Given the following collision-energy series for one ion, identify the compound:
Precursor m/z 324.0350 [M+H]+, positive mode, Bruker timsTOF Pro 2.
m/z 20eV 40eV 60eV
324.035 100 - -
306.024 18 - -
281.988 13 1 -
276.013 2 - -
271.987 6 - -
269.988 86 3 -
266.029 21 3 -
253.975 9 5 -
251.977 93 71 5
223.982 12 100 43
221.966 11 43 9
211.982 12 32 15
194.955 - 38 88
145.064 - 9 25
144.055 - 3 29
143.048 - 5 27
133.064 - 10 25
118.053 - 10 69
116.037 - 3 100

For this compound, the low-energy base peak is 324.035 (C13H15BrN3O2+) and the high-energy base peak is 116.037 (C7H4N2+).
{"formula": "C13H14BrN3O2", "smiles": "O=C(COCC1CC1)Nc1cc(Br)c2cc[nH]c2n1", "name": "N-{4-bromo-1H-pyrrolo[2,3-b]pyridin-6-yl}-2-(cyclopropylmethoxy)acetamide"}
